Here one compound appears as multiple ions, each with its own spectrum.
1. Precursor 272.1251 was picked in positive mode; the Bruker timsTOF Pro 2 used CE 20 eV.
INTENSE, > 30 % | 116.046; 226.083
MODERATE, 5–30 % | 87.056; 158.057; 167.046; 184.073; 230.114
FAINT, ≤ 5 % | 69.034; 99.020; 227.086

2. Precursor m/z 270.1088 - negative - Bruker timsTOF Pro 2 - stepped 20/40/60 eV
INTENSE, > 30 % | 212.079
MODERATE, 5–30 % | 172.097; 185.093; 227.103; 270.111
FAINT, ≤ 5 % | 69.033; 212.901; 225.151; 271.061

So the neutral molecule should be 271.1178 from 272.1251 as [M+H]+; 271.1161 from 270.1088 as [M-H]-.
Formula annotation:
C11H17N3O5
Which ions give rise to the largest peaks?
from the [M-H]- precursor, 227.103 C10H15N2O4-, 212.079 C9H12N2O4-, 172.097 C8H14NO3-
Give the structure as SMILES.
CCOC1COCC1NC(=O)Cn1nc(C)oc1=O
